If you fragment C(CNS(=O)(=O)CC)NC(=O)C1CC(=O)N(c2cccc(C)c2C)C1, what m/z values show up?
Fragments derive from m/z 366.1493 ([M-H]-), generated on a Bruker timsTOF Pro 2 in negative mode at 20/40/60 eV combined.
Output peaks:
78.973 <5>
79.981 <19>
98.025 <100>
108.013 <27>
110.025 <29>
120.082 <3>
141.067 <6>
233.061 <94>
245.060 <25>
366.150 <15>
